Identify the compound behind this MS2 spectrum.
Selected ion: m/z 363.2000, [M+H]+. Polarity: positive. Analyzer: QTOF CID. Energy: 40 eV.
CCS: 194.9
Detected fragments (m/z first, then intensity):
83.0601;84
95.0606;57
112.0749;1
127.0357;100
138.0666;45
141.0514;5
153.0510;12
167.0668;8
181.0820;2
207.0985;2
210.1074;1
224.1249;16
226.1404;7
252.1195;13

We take [M+H]+, so the intact neutral weighs 363.2000 - 1.0073 = 362.1927 Da.
The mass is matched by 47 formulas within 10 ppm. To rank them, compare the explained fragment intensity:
C19H24F2N4O +2.5 ppm, 100%
C14H30N6OS2 +1.3 ppm, 96%
C16H28F2N4OS -6.8 ppm, 96%
C16H25F3N4O2 -0.7 ppm, 95%
C12H21F3N10 +6.8 ppm, 83%
The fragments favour C19H24F2N4O (+2.5 ppm; RDBE 9).
So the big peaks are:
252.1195 C14H16F2NO+, loss of C5H9N3
224.1249 C13H16F2N+, loss of C6H9N3O
153.0510 C9H7F2+, loss of C10H18N4O
138.0666 C6H8N3O+, loss of C13H17F2N
127.0357 C7H5F2+, loss of C12H20N4O
95.0606 C5H7N2+, loss of C14H18F2N2O
83.0601 C4H7N2+, loss of C15H18F2N2O
Cleavage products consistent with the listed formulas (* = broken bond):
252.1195 *C(=O)N1CCC(CCc2ccc(F)cc2F)CC1
224.1249 *N1CCC(CCc2ccc(F)cc2F)CC1
153.0510 *C(*)CCc1ccc(F)cc1F
138.0666 *C(=O)NCc1cnn(C)c1
So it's Cn1cc(CNC(=O)N2CCC(CCc3ccc(F)cc3F)CC2)cn1, which fits C19H24F2N4O.
